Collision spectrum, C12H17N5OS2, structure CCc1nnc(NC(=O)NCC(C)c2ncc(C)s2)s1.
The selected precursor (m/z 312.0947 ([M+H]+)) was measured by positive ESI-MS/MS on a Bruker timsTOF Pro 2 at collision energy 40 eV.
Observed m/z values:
140.053|1.00
183.059|0.61
156.023|0.46
128.053|0.44
130.044|0.19
127.045|0.15
157.080|0.11
113.017|0.09
112.022|0.09
73.011|0.08
142.049|0.06
126.038|0.03
185.055|0.03
158.020|0.03
75.001|0.02
CCS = 171.5
